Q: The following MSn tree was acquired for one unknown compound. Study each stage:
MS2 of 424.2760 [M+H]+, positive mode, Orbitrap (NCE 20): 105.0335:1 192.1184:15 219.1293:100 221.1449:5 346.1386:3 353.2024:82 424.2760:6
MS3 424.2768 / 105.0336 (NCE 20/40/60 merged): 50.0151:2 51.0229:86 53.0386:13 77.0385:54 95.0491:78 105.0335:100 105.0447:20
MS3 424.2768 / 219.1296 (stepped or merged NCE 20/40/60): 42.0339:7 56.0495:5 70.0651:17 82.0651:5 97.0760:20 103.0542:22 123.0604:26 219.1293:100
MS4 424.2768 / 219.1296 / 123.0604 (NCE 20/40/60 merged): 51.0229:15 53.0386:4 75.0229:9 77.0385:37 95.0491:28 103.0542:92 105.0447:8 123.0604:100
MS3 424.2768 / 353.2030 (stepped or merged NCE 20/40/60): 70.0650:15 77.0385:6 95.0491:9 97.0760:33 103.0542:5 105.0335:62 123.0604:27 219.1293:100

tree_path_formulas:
C26H35FN3O+, minus C19H30FN3 gives C7H5O+
C26H35FN3O+, minus C13H19NO gives C13H16FN2+, minus C5H8N2 gives C8H8F+
C26H35FN3O+, minus C4H9N gives C22H26FN2O+
{"formula": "C26H34FN3O", "name": "3-{4-[2-(4-fluorophenyl)-2-(1-pyrrolidinyl)ethyl]-1-piperazinyl}-2-methyl-1-phenyl-1-propanone", "smiles": "CC(CN1CCN(CC(c2ccc(F)cc2)N2CCCC2)CC1)C(=O)c1ccccc1"}
